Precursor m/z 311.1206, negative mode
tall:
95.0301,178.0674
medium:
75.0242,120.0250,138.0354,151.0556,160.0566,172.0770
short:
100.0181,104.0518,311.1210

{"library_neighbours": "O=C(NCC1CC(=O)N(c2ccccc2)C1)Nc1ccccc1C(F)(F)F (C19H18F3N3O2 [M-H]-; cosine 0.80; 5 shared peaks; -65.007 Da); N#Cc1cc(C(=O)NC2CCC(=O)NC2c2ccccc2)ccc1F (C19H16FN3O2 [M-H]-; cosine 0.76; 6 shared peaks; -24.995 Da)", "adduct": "[M-H]-", "formula": "C18H17FN2O2", "groups": "amide, lactam, benzene ring, aryl fluoride", "smiles": "O=C1CCC(NC(=O)c2cccc(F)c2)C(c2ccccc2)N1", "instrument": "Bruker timsTOF Pro 2", "collision_energy": "40 eV", "ccs": "175.1"}
